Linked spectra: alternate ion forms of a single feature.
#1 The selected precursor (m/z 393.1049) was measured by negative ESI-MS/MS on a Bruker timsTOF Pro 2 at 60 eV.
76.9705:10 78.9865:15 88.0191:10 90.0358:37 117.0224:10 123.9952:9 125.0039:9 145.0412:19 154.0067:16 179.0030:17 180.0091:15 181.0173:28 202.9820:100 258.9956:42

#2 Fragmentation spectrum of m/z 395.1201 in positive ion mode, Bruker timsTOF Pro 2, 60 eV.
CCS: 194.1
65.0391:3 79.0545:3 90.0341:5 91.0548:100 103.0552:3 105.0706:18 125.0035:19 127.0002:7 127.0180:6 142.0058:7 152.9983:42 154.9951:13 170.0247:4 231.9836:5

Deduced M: 394.1122 from 393.1049 as [M-H]-, 394.1128 from 395.1201 as [M+H]+.
formula	C19H23ClN2O3S
fragments	from the [M-H]- precursor, 181.0173 C8H6ClN2O-; 179.0030 C8H4ClN2O-; 154.0067 C7H5ClNO-; 145.0412 C8H5N2O-; 90.0358 C6H4N-
smiles	CC(C)C(CNC(=O)c1ccc(Cl)c(NS(C)(=O)=O)c1)c1ccccc1
